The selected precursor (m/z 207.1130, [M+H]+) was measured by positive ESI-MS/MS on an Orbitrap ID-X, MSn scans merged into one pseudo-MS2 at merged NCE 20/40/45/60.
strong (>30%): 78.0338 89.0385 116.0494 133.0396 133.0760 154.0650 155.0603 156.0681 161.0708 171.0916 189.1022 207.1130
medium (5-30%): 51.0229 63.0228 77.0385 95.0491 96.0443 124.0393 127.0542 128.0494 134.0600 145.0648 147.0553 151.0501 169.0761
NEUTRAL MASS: 206.1055
FORMULA: C11H14N2O2
NEUTRAL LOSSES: H4O2 (two waters) to 171.0916
NAME: 2-Piperidinonicotinic acid
SMILES: O=C(O)c1cccnc1N1CCCCC1
